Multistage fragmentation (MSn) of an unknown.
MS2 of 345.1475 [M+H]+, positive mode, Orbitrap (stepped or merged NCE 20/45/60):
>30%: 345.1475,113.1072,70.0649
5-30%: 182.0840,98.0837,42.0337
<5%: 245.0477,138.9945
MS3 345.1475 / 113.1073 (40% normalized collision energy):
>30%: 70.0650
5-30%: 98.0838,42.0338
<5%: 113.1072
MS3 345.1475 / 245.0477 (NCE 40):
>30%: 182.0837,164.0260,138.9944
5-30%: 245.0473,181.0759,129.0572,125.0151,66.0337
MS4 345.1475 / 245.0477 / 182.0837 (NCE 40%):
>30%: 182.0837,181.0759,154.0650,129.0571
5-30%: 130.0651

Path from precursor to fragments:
C18H22ClN4O+, minus C12H9ClN2O gives C6H13N2+
C18H22ClN4O+, minus C5H12N2 gives C13H10ClN2O+, minus CClO gives C12H10N2+
Q: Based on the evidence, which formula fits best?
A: C18H21ClN4O
Q: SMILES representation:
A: CN1CCN(CC(C#N)Cc2cc(-c3ccccc3Cl)on2)CC1
